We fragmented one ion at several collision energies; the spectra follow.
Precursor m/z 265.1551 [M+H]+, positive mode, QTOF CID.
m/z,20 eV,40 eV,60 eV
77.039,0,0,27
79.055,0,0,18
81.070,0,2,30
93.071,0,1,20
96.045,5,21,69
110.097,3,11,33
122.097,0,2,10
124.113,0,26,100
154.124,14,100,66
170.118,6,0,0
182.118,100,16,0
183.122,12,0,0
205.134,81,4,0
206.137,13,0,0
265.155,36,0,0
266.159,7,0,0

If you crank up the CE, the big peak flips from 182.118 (C10H16NO2+) to 124.113 (C8H14N+).
Fragments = 205.134 C12H17N2O+, 182.118 C10H16NO2+, 154.124 C9H16NO+, 124.113 C8H14N+, 122.097 C8H12N+, 110.097 C7H12N+, 96.045 C5H6NO+, 93.071 C7H9+
Formula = C14H20N2O3
Smiles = COC(=O)C1C2CCCC2CN1Cc1ncc(C)o1
